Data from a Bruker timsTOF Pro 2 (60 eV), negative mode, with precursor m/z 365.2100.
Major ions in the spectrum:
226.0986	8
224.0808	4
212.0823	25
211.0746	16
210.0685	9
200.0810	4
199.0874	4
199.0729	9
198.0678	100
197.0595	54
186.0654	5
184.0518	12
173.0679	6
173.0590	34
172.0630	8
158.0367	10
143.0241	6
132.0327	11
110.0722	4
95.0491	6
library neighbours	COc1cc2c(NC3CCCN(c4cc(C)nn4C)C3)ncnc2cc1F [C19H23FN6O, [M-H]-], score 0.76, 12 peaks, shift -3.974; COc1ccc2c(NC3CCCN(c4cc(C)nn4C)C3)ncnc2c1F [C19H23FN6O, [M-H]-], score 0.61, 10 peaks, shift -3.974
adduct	[M-H]-
formula	C20H26N6O
precursor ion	C20H25N6O-
rdbe	11
smiles	c1(N2CCCC(Nc3nc(C)nc4ccc(OC)cc34)C2)cc(C)nn1C
